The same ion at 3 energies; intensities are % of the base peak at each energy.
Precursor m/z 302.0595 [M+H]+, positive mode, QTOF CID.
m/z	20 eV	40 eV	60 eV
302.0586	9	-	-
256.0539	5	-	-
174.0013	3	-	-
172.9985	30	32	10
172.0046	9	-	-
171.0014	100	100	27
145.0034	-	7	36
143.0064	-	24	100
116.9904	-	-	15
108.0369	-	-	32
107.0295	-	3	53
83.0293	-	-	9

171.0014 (C8H5ClFO+) is most intense at low collision energy but is overtaken by 143.0064 (C7H5ClF+) at high collision energy.
FRAGMENTS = 171.0014 C8H5ClFO+, 143.0064 C7H5ClF+, 108.0369 C7H5F+, 107.0295 C7H4F+
FORMULA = C13H13ClFNO4
SMILES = OC(=O)C1CN(C(=O)c2cc(C)c(F)cc2Cl)CCO1
